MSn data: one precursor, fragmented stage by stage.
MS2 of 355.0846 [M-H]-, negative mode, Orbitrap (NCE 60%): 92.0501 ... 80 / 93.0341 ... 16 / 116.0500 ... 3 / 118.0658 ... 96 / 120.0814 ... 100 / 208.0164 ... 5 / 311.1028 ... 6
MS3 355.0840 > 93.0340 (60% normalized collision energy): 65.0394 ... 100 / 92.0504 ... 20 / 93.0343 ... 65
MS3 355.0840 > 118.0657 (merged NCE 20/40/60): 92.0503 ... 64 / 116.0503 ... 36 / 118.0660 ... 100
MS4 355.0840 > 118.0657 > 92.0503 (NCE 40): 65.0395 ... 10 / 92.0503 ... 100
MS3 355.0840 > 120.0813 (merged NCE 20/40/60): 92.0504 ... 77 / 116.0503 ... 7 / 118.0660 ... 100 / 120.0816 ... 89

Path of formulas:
C19H16ClN2O3- -(C11H8ClNO3)-> C8H8N- -(C2H2)-> C6H6N-
C19H16ClN2O3- -(C11H6ClNO3)-> C8H10N-
FORMULA	C19H17ClN2O3
CLASS	Anilides
SMILES	CCN(C(=O)c1c(O)c2c(Cl)cccc2n(C)c1=O)c1ccccc1
NAME	Laquinimod
